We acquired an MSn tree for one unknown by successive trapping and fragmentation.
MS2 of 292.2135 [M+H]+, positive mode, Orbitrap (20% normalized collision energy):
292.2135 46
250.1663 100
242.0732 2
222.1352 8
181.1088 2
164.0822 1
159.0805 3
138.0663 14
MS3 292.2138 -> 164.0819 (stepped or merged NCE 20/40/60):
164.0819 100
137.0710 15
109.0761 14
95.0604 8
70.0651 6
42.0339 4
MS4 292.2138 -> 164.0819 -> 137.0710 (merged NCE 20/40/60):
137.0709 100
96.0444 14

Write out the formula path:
C15H26N5O+ -(C7H16N2)-> C8H10N3O+ -(CHN)-> C7H9N2O+
Proposed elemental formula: C15H25N5O
What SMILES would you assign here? C1CN(C2CCNC2)CCN1c1cc(OC(C)C)ncn1
